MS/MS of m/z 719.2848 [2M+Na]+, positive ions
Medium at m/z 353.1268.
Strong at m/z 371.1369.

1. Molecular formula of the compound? C21H20N2O3
2. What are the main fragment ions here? 371.1369 C21H20N2NaO3+, 353.1268 C21H18N2NaO2+
3. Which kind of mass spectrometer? Bruker timsTOF Pro 2
4. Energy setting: 60 eV
5. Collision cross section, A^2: 272.9
